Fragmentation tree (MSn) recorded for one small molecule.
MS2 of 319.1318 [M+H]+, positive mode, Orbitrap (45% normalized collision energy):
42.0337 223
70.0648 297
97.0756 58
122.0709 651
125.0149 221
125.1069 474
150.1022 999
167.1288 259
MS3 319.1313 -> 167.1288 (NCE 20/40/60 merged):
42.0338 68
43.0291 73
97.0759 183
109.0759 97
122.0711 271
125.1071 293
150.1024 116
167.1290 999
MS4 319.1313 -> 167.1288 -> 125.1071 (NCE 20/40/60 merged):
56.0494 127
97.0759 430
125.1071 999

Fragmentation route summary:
C16H20ClN4O+ -(C8H5ClO)-> C8H15N4+ -(CH2N2)-> C7H13N2+
Determine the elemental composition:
C16H19ClN4O
2D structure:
n1(CC)nc(C)c(C=NNC(=O)Cc2ccc(Cl)cc2)c1C
